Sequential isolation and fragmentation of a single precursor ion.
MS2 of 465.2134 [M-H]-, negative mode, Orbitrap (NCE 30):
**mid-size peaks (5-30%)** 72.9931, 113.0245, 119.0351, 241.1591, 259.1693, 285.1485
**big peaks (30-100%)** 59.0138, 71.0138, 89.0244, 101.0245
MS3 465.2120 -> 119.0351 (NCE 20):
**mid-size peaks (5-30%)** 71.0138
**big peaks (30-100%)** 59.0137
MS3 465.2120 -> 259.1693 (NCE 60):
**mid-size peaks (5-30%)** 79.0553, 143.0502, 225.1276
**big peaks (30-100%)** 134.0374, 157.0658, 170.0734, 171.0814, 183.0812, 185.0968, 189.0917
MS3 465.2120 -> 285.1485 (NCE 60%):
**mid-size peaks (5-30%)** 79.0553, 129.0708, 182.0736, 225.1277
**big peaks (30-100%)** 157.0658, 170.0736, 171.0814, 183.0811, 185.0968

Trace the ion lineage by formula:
C24H33O9- -(C20H26O5)-> C4H7O4-
C24H33O9- -(C7H10O7)-> C17H23O2-
C24H33O9- -(C6H12O6)-> C18H21O3-
FORMULA	C24H34O9
CLASS	Organic oxygen compounds > Organooxygen compounds > Carbohydrates and carbohydrate conjugates
SMILES	CC(C)=CCc1cc(OC2OC(CO)C(O)C(O)C2O)cc(CC=C(C)C)c1C(O)C(=O)O
